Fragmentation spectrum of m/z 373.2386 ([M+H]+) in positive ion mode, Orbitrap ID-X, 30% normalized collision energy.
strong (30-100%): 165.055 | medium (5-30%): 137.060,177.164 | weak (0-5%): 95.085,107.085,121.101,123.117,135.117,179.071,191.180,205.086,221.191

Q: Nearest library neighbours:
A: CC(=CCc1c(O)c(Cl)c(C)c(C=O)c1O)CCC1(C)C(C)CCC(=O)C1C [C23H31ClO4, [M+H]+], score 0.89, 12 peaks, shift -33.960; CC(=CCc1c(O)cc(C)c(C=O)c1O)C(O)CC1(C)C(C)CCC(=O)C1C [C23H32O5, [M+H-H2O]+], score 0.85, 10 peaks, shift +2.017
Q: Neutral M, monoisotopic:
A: 372.2301
Q: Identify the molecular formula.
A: C23H32O4
Q: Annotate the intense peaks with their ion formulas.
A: 221.191 C15H25O+; 205.086 C12H13O3+; 191.180 C14H23+; 177.164 C13H21+; 165.055 C9H9O3+; 137.060 C8H9O2+; 135.117 C10H15+; 121.101 C9H13+
Q: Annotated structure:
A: CC(=CCc1c(O)cc(C)c(C=O)c1O)CCC1(C)C(C)CCC(=O)C1C
Q: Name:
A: LL-Z1272.Episilon
